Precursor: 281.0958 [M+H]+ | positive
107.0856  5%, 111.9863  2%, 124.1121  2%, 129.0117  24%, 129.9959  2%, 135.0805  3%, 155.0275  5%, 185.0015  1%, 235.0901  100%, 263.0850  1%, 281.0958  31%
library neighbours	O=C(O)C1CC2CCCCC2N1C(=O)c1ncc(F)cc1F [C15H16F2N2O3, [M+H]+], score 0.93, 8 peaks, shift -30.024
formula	C13H16N2O3S
smiles	s1cnc(C(=O)N2C(C(=O)O)CC3CCCCC32)c1
instrument	Orbitrap ID-X
collision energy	NCE 20%
